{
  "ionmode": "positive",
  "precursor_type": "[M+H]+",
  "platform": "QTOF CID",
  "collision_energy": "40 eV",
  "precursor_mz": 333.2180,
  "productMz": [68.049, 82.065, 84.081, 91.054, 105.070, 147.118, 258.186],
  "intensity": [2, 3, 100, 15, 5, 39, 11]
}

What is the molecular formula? C19H28N2O3. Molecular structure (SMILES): c1cc(CC(=O)N2CCC(C)(NCC(=O)O)C2)ccc1CCCC. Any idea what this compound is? 2-({1-[2-(4-butylphenyl)acetyl]-3-methylpyrrolidin-3-yl}amino)acetic acid.
